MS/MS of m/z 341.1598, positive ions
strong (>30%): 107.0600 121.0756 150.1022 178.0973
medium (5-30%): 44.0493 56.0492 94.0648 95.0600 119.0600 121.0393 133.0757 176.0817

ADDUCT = [M+H]+
NEUTRAL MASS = 340.1535
FORMULA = C18H20N4O3
FRAGMENTS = 178.0973 C9H12N3O+, 176.0817 C9H10N3O+, 150.1022 C8H12N3+, 133.0757 C8H9N2+, 121.0756 C7H9N2+, 119.0600 C7H7N2+, 107.0600 C6H7N2+, 56.0492 C3H6N+
GROUPS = lactam, urea, benzene ring, pyridine, piperazine
SMILES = CCOc1ccc(NC(=O)N2CCN(c3cccnc3)C(=O)C2)cc1
INSTRUMENT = Orbitrap ID-X
COLLISION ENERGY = 60% (normalized)
